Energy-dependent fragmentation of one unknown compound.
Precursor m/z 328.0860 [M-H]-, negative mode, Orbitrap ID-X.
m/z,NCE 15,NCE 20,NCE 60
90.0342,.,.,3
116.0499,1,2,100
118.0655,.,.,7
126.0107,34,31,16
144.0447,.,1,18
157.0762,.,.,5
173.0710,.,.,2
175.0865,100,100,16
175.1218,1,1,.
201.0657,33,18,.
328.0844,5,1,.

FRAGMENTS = 144.0447 C9H6NO-; 116.0499 C8H6N-
FORMULA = C17H16ClN3O2
SMILES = CNC(=O)C1Cc2ccccc2N1C(=O)Nc1ccccc1Cl
